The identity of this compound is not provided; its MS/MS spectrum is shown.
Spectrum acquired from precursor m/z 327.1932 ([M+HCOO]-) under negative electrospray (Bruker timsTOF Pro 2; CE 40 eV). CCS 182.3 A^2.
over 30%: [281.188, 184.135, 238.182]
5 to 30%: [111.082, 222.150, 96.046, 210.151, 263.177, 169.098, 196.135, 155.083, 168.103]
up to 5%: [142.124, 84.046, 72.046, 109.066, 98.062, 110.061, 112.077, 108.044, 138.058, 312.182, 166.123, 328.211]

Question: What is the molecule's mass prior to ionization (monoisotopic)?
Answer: 282.1943
Question: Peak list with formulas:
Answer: 281.188 C15H25N2O3-, 263.177 C15H23N2O2-, 238.182 C14H24NO2-, 222.150 C13H20NO2-, 210.151 C12H20NO2-, 184.135 C10H18NO2-, 111.082 C7H11O-, 96.046 C5H6NO-
Question: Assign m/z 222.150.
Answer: C13H20NO2-
Question: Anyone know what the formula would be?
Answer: C15H26N2O3
Question: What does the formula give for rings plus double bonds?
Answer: 4
Question: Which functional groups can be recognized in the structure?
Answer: amide; lactam; alcohol
Question: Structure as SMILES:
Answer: CC1(C)CCCC1(O)CNC(=O)CC1CCCC(=O)N1
